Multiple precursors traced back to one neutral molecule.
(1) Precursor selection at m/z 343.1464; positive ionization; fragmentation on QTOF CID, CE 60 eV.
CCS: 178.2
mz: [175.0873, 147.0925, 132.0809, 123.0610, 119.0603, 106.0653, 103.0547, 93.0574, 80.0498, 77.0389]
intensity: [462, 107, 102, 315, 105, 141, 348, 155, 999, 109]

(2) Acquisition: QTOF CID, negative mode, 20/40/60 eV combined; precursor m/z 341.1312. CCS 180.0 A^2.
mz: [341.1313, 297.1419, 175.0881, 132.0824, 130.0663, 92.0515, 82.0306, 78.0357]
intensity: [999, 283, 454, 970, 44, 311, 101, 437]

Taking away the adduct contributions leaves 342.1391 from 343.1464 as [M+H]+; 342.1385 from 341.1312 as [M-H]-.
Q: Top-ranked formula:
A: C19H19FN2O3
Q: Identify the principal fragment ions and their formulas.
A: from the [M+H]+ precursor, 123.0610 C8H8F+; 106.0653 C7H8N+; 103.0547 C8H7+; 93.0574 C6H7N+; 80.0498 C5H6N+
Q: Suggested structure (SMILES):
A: O=C(O)C1CCC(=O)N(CCc2ccc(F)cc2)C1c1ccncc1
Q: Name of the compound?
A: 1-[2-(4-fluorophenyl)ethyl]-6-oxo-2-(pyridin-4-yl)piperidine-3-carboxylic acid
